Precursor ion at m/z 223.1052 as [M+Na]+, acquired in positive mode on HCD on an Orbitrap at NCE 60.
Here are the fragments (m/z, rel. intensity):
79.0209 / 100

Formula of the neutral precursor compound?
C9H16N2O3
Molecular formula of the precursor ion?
C9H16N2NaO3+
